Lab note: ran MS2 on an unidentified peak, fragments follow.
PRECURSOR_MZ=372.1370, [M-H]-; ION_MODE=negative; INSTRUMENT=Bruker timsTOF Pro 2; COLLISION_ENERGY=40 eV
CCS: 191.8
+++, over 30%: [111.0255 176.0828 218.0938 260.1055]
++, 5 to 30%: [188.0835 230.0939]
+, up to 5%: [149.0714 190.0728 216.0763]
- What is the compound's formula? C19H20FN3O4
- Common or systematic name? 3,5-diacetamido-N-[2-(2-fluorophenoxy)ethyl]benzamide
- Structural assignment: CC(=O)Nc1cc(NC(C)=O)cc(C(=O)NCCOc2ccccc2F)c1
